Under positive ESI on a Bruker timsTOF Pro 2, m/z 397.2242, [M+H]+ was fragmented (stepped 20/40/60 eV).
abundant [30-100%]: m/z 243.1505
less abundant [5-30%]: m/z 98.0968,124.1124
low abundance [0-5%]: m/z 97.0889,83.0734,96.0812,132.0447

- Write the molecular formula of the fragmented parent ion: C22H29N4O3+
- Assigned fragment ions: 243.1505 C15H19N2O+, 124.1124 C8H14N+, 98.0968 C6H12N+, 97.0889 C6H11N+
- Molecular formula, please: C22H28N4O3
- What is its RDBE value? 11
- Exam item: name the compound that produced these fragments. 3-(3-{2-[5-(oxan-4-yl)-1,3,4-oxadiazol-2-yl]piperidin-1-yl}propoxy)benzonitrile
- Deduced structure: N#Cc1cccc(OCCCN2CCCCC2c2nnc(C3CCOCC3)o2)c1
